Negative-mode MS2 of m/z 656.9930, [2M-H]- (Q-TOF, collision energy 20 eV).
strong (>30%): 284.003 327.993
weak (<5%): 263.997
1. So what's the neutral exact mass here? 329.0003
2. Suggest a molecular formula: C10H10F3NO4S2
